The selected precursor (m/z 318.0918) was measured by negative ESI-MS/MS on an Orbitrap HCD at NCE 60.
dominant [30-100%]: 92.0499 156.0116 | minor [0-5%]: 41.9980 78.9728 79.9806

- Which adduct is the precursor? [M-H]-
- Candidate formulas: C15H17N3O3S (0.0 ppm), C9H16F3N3O6 (-0.1 ppm), C13H19F2N3S2 (+0.7 ppm), C18H13F4N (+2.1 ppm); 29 CHNOPSFCl formulas within 5 ppm
- What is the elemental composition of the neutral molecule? C15H17N3O3S
- Any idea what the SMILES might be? Cc1ccc(C(=O)NCCNS(=O)(=O)c2ccccc2)cn1
